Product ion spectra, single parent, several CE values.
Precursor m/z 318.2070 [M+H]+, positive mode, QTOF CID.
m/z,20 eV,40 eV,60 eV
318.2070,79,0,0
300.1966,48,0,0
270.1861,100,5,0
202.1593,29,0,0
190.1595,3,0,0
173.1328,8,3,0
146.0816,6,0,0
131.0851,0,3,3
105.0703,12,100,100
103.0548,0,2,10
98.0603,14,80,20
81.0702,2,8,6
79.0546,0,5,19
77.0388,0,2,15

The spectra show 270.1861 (C18H24NO+) as the strongest signal at low energy, with 105.0703 (C8H9+) taking its place at high energy.
Top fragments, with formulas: 300.1966 C19H26NO2+; 270.1861 C18H24NO+; 202.1593 C14H20N+; 105.0703 C8H9+; 98.0603 C5H8NO+; 79.0546 C6H7+; 77.0388 C6H5+
Which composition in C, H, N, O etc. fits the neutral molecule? C19H27NO3
Suggested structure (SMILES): Cc1cccc(C2(CNC(=O)C3(O)CCOCC3)CCCC2)c1
